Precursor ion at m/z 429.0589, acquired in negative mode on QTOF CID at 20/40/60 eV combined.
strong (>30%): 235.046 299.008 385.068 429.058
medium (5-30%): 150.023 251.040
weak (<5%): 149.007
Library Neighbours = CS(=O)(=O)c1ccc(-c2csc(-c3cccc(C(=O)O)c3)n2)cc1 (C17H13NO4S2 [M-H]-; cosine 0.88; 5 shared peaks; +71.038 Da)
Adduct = [M-H]-
Candidate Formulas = C19H18Cl2F2N2O3 (-0.2 ppm), C20H18N2O5S2 (+1.1 ppm), C13H16F2N2O12 (-2.2 ppm), C15H11ClF4N8O (-4.4 ppm), C13H25ClF2O7S2 (-8.5 ppm); 326 CHNOPSFCl formulas within 10 ppm
Formula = C20H18N2O5S2
Fragments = 385.068 C19H17N2O3S2-, 150.023 C4H8NO3S-
Smiles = O=C(O)c1cccc(-c2nc(-c3ccc(S(=O)(=O)N4CCOCC4)cc3)cs2)c1
